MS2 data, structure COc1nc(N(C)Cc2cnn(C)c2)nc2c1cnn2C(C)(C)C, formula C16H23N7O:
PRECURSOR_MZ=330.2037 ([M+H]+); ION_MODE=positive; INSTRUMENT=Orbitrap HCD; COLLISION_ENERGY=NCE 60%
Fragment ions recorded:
strong (>30%): 95.0600 [C5H7N2+]
medium (5-30%): 68.0491 140.0451 149.0455 [C6H5N4O+] 167.0562 180.0878 [C7H10N5O+] 192.0879 [C8H10N5O+]
weak (<5%): 42.0337 [C2H4N+] 54.0336 66.0335 [C4H4N+] 95.0236 122.0345 133.0392 133.0507 [C6H5N4+] 136.0503 148.0620 [C6H6N5+]
